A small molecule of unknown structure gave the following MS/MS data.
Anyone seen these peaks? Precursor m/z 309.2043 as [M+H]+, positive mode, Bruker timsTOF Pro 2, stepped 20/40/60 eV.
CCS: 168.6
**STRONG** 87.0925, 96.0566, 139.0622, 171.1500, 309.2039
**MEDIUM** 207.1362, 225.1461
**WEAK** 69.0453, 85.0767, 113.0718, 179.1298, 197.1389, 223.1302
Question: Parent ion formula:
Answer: C14H25N6O2+
Question: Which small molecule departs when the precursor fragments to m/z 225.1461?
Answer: C5H8O
Question: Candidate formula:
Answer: C14H24N6O2
Question: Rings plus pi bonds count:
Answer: 6
Question: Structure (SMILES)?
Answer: Cn1cnc(CNC(=O)N2CCN(C(=O)C(C)(C)C)CC2)n1
Question: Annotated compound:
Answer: 4-(2,2-dimethylpropanoyl)-N-[(1-methyl-1H-1,2,4-triazol-3-yl)methyl]piperazine-1-carboxamide
